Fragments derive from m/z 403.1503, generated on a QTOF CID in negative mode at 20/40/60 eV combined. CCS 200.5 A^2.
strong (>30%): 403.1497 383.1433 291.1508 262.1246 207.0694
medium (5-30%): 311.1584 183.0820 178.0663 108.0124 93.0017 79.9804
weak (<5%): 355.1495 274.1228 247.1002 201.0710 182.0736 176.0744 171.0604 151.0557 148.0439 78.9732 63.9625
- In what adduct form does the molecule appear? [M-H]-
- Molecular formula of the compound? C21H25FN2O3S
- What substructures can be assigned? amide; sulfonamide; benzene ring; piperidine; aryl fluoride
- Molecule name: 1-(ethanesulfonyl)-N-({3-fluoro-[1,1'-biphenyl]-4-yl}methyl)piperidine-4-carboxamide
- In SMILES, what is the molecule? CCS(=O)(=O)N1CCC(C(=O)NCc2ccc(-c3ccccc3)cc2F)CC1
